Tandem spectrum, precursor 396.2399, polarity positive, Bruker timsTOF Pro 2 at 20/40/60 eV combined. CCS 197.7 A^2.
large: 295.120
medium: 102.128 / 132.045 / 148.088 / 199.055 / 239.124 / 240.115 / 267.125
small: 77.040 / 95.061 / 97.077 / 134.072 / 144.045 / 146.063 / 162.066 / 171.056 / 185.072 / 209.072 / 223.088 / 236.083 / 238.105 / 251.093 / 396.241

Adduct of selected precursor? [M+H]+
The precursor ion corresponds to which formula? C22H30N5O2+
Major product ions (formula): 295.120 C16H15N4O2+, 267.125 C15H15N4O+, 148.088 C8H10N3+, 132.045 C8H6NO+, 102.128 C6H16N+
Q: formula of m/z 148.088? C8H10N3+
Suggest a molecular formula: C22H29N5O2
In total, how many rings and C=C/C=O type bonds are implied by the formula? 11
Inferred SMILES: CCCN(C(=O)c1ccccc1NCc1cc(-c2cnn(C)c2C)no1)C(C)C
Compound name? 2-({[3-(1,5-dimethyl-1H-pyrazol-4-yl)-1,2-oxazol-5-yl]methyl}amino)-N-(propan-2-yl)-N-propylbenzamide
